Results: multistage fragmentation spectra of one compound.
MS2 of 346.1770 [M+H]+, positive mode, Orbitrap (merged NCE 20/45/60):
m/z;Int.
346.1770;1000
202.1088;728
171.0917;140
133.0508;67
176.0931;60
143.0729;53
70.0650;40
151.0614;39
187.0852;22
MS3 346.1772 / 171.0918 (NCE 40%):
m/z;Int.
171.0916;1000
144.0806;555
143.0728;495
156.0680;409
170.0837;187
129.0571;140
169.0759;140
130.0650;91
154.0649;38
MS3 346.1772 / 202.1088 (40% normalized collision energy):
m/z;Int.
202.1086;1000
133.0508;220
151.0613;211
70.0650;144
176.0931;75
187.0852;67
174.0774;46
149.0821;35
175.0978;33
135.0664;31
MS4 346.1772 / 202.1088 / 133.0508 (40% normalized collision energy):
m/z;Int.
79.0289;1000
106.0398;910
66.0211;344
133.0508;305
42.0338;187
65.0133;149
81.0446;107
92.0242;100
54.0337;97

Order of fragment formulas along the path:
C19H20N7+, minus C8H9N5 gives C11H11N2+
C19H20N7+, minus C9H8N2 gives C10H12N5+, minus C4H7N gives C6H5N4+
Question: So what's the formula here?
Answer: C19H19N7
Question: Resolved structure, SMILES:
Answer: Cn1cnc2ncnc(N3CCN(c4ccnc5ccccc45)CC3)c21
Question: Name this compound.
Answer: 4-[4-(7-methyl-7H-purin-6-yl)piperazin-1-yl]quinoline
